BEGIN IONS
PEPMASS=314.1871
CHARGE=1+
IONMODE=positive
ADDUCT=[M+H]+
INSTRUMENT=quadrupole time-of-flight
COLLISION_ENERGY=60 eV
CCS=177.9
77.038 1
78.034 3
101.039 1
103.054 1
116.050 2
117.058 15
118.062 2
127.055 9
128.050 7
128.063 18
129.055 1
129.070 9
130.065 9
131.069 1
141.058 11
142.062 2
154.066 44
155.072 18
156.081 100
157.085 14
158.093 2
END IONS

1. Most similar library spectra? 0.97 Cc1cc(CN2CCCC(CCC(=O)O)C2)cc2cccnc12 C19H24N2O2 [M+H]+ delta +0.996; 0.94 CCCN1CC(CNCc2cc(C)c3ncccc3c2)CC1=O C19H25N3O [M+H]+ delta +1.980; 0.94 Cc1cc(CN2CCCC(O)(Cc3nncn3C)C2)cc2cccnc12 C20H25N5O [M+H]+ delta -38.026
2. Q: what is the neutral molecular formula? C18H23N3O2
3. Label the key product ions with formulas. 156.081 C11H10N+, 154.066 C11H8N+, 141.058 C10H7N+, 130.065 C9H8N+, 128.050 C9H6N+, 127.055 C10H7+, 78.034 C5H4N+
4. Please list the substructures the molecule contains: amide; alcohol; tertiary amine; benzene ring; pyridine; piperidine
5. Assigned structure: Cc1cc(CN2CCCC(O)(CC(N)=O)C2)cc2cccnc12
